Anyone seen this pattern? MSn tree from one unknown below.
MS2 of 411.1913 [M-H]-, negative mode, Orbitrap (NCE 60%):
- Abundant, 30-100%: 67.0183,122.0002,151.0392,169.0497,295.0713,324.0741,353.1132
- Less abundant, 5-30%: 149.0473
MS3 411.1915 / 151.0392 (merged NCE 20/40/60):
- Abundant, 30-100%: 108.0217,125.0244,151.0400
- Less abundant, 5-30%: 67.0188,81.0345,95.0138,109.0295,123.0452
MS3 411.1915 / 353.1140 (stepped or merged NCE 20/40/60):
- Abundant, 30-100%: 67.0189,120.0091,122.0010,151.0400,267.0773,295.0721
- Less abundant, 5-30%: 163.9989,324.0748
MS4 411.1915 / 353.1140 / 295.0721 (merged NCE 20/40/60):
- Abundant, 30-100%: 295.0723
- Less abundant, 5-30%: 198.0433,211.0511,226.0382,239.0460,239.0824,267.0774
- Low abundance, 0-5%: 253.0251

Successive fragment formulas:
C23H27N2O5-, minus C4H10 gives C19H17N2O5-, minus C3H6O gives C16H11N2O4-
Q: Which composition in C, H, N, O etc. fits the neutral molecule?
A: C23H28N2O5
Q: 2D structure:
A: CCOc1cc(C(=O)Nc2cccc(N3CCCC3=O)c2)cc(OCC)c1OCC
